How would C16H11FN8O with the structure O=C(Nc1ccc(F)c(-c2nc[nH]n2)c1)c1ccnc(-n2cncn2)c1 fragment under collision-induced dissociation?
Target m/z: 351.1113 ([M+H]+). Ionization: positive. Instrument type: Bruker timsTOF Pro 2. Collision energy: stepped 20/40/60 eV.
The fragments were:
• mz:91.030 int:0.09 (C5H3N2+)
• mz:118.040 int:0.11
• mz:119.048 int:0.08
• mz:145.052 int:0.05
• mz:146.035 int:0.13
• mz:178.066 int:0.03
• mz:205.052 int:0.09 (C9H6FN4O+)
• mz:212.063 int:0.03
• mz:220.051 int:0.12
• mz:222.047 int:0.05
• mz:240.057 int:0.05
• mz:255.068 int:0.03
• mz:262.073 int:0.05 (C14H8N5O+)
• mz:264.069 int:0.04 (C14H7FN5+)
• mz:265.075 int:0.03
• mz:280.065 int:0.03 (C14H7FN5O+)
• mz:282.079 int:0.07 (C14H9FN5O+)
• mz:309.090 int:0.22
• mz:324.101 int:0.49
• mz:351.112 int:1.00 (C16H12FN8O+)
Collision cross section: 188.5
